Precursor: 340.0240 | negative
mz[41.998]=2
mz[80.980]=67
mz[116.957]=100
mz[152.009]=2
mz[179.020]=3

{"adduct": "[M-H]-", "formula": "C15H16ClNO2S2", "fragments": "116.957 C4H2ClS-; 80.980 C4HS-", "smiles": "O=C(NCC1(c2ccsc2)CCOCC1)c1ccc(Cl)s1", "instrument": "Orbitrap ID-X", "collision_energy": "60% (normalized)"}
